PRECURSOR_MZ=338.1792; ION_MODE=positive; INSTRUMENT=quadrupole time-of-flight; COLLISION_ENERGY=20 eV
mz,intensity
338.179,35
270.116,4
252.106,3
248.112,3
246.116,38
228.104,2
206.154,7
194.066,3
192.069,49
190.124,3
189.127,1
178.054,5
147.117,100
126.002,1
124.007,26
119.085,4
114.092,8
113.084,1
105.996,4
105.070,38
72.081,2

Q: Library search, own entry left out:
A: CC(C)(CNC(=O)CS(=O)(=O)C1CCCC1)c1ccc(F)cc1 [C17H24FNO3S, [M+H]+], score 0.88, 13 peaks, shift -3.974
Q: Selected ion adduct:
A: [M+H]+
Q: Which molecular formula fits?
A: C18H27NO3S
Q: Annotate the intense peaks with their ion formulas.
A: 246.116 C11H20NO3S+; 192.069 C7H14NO3S+; 147.117 C11H15+; 124.007 C2H6NO3S+; 114.092 C6H12NO+
Q: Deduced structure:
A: Cc1ccc(C(C)(C)CNC(=O)CS(=O)(=O)C2CCCC2)cc1
